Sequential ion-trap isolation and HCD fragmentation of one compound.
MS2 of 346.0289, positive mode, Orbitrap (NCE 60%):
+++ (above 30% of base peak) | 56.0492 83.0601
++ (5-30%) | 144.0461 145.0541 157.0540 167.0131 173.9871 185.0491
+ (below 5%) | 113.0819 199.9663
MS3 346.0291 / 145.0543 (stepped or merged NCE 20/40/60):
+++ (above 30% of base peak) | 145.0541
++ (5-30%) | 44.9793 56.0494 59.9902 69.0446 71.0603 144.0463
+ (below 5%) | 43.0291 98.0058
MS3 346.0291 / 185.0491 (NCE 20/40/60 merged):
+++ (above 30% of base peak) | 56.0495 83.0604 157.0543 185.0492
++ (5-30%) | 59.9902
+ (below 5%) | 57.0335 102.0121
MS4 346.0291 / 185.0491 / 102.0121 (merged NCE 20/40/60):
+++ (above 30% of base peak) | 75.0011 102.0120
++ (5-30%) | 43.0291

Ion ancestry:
C12H14Cl2N5OS+, minus C8H5Cl2NO gives C4H9N4S+
C12H14Cl2N5OS+, minus C6H5Cl2N gives C6H9N4OS+
{"adduct": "[M+H]+", "formula": "C12H13Cl2N5OS", "smiles": "CCc1nnc(SCC(=O)Nc2cc(Cl)cc(Cl)c2)n1N"}
